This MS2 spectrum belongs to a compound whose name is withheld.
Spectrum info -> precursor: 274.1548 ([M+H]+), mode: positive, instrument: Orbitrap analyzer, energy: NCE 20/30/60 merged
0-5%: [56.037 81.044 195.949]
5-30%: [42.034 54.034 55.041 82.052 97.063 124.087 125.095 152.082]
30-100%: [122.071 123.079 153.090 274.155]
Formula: C15H19N3O2
Smiles: CCc1ccccc1OCc1nnc2n1CCOCC2
